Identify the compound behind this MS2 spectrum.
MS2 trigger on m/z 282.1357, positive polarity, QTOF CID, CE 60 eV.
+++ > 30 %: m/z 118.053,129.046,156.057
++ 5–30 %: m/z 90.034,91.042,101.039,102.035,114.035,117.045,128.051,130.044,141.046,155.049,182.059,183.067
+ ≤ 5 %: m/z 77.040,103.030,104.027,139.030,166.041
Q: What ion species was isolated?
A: [M+H]+
Q: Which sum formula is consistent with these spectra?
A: C15H15N5O
Q: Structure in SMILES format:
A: N#Cc1cnn(-c2ccc(C(=O)N3CCCC3)cc2)c1N
